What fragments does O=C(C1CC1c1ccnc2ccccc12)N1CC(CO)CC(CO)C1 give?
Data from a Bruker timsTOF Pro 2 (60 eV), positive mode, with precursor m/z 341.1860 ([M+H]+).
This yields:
strong (>30%): 167.0733 168.0807
medium (5-30%): 154.0657 156.0805 166.0659 170.0967 196.0759
weak (<5%): 130.0655
CCS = 187.7
